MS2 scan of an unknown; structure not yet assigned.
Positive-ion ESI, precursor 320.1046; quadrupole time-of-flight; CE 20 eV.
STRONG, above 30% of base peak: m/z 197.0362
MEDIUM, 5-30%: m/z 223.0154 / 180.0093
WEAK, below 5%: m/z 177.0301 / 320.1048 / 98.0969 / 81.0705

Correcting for [M+H]+, the parent compound comes out at 320.1046 - 1.0073 = 319.0973 Da.
formula_candidates=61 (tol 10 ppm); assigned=C13H16F3N3OS; error=+2.2 ppm; rdbe=6
Product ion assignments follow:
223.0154 C7H6F3N2OS+, loss of C6H11N
197.0362 C6H8F3N2S+, loss of C7H9NO
180.0093 C6H5F3NS+, loss of C7H12N2O
Structure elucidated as Cc1csc(C(NC(=O)NC2CC3CC3C2)C(F)(F)F)n1; its formula is C13H16F3N3OS.
Note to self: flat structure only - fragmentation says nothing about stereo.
